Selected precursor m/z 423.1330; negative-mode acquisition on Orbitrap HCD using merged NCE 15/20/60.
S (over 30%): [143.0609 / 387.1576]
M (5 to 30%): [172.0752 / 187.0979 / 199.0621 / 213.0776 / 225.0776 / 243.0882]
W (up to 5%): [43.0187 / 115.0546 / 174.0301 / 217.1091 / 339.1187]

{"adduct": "[M+Cl]-", "neutral_mass": "388.1648", "formula": "C21H20N6O2", "fragments": "387.1576 C21H19N6O2-, 225.0776 C12H9N4O-, 213.0776 C11H9N4O-, 172.0752 C9H8N4-, 143.0609 C9H7N2-", "neutral_losses": "ClH (hydrogen chloride) to 387.1576", "groups": "amide; benzene ring; morpholine; imidazole; pyrazole", "smiles": "O=C(Nc1ccc2nc(N3CCOCC3)[nH]c2c1)c1cn[nH]c1-c1ccccc1", "name": "N-[2-(morpholin-4-yl)-1H-1,3-benzodiazol-5-yl]-3-phenyl-1H-pyrazole-4-carboxamide"}
